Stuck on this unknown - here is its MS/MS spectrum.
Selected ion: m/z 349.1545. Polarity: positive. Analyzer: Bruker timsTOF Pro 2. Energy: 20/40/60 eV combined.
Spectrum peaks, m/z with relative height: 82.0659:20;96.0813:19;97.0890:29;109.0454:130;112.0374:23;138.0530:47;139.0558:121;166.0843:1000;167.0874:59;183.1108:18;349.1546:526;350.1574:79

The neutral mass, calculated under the [M+H]+ assumption, is 349.1545 - 1.0073 = 348.1472 Da.
Filtering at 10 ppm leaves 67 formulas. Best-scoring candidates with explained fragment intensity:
C11H18F2N8O3 +0.7 ppm, 95%
C16H20F4N2O2 +3.3 ppm, 95%
C18H21FN2O4 -3.8 ppm, 95%
C16H20F4N2O2 and C11H18F2N8O3 tie on the fragments. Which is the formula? C16H20F4N2O2 (+3.3 ppm, RDBE 6).
Assign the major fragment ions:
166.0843 C7H11F3N+, loss of C9H10FNO2
139.0558 C8H8FO+, loss of C8H13F3N2O
138.0530 C5H7F3N+, loss of C11H14FNO2
109.0454 C7H6F+, loss of C9H15F3N2O2; fluorobenzyl
Fragment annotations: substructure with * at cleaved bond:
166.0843 *C1CCC(C(F)(F)F)N(C)C1
139.0558 *Cc1cc(F)ccc1OC
109.0454 *Cc1cc(F)ccc1*
Output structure COc1ccc(F)cc1CC(=O)NC1CCC(C(F)(F)F)N(C)C1, formula C16H20F4N2O2.
